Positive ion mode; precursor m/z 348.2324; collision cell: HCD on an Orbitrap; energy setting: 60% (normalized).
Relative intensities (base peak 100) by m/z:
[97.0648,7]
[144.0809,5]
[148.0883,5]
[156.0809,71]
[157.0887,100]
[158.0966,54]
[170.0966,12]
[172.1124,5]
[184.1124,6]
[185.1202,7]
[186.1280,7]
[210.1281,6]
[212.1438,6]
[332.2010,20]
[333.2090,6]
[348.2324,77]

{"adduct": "[M+H]+", "neutral_mass": "347.2249", "candidate_formulas": "C16H31ClFN5 (-0.2 ppm), C24H29NO (+0.6 ppm), C11H28F3N7O2 (-1.5 ppm), C21H30FNO2 (-2.7 ppm); 9 CHNOPSFCl formulas within 5 ppm", "formula": "C24H29NO", "fragments": "332.2010 C23H26NO+, 170.0966 C12H12N+, 158.0966 C11H12N+, 157.0887 C11H11N+, 156.0809 C11H10N+", "smiles": "CC12CCC(=O)C=C1CCC1C2CCC2(C)C(c3cccnc3)=CCC12"}
